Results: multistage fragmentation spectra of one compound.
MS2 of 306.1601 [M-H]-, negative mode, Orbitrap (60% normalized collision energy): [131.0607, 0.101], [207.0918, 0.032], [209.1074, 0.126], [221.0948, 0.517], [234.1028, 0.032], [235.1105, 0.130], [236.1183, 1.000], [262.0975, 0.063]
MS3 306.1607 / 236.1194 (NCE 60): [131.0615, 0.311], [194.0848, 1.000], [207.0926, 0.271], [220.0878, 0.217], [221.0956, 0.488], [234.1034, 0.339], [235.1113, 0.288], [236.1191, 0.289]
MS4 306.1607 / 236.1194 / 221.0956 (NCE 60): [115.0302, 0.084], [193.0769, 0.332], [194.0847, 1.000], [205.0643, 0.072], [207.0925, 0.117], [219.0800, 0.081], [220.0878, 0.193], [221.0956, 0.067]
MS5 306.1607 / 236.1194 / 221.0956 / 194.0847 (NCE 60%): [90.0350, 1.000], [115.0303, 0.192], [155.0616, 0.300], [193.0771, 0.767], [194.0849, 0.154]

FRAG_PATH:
C19H20N3O-, minus C4H6O gives C15H14N3-, minus CH3 gives C14H11N3-, minus CHN gives C13H10N2-
Give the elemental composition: C19H21N3O. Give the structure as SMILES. CCCC(=O)Nc1cc(-c2nc3ccc(C)cc3[nH]2)ccc1C. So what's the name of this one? N-[2-METHYL-5-(6-METHYL-1H-1,3-BENZODIAZOL-2-YL)PHENYL]BUTANAMIDE.
